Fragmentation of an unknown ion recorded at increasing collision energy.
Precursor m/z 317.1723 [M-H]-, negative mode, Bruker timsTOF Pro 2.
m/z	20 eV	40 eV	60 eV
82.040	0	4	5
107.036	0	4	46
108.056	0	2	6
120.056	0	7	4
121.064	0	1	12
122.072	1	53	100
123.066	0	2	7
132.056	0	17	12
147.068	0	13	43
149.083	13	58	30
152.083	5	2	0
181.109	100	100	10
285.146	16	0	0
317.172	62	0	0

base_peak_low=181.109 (C8H13N4O-); base_peak_high=122.072 (C6H8N3-)
1. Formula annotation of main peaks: 285.146 C14H17N6O-; 181.109 C8H13N4O-; 149.083 C7H9N4-; 147.068 C7H7N4-; 132.056 C7H6N3-; 122.072 C6H8N3-; 107.036 C4H3N4-
2. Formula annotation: C15H22N6O2
3. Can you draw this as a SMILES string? COC1CC(c2nc(C)n[nH]2)N(C(=O)Cn2nc(C)cc2C)C1
